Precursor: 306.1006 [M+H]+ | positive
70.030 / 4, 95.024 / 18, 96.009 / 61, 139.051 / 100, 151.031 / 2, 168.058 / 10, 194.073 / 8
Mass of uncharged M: 305.0931. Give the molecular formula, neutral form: C15H16ClN3O2. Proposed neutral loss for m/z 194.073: C4H4N2O2. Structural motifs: amide, tertiary amine, benzene ring, aryl chloride. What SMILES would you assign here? c1cc(C(=O)NCCN2CCc3c(Cl)cccc3C2)no1. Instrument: Bruker timsTOF Pro 2. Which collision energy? 40 eV. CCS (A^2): 169.5.
